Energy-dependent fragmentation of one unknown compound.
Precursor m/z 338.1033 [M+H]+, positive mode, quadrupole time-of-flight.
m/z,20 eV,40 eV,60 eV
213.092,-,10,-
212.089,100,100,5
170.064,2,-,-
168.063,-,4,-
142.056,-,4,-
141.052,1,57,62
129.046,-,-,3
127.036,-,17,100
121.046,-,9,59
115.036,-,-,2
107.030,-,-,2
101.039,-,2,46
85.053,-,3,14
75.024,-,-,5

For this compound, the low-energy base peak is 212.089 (C11H12F2NO+) and the high-energy base peak is 127.036 (C7H5F2+).
{"formula": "C17H17F2NO2S", "smiles": "O=C(CCc1cc(F)ccc1F)NCCS(=O)c1ccccc1"}
